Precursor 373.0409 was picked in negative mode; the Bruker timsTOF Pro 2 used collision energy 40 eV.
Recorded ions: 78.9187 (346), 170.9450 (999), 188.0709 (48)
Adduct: [M+HCOO]-
Formula: C13H17BrN2O3
Rdbe: 6
Smiles: CC(=O)NCC(=O)NCC(C)Oc1ccccc1Br
Name: N-[2-(2-bromophenoxy)propyl]-2-acetamidoacetamide
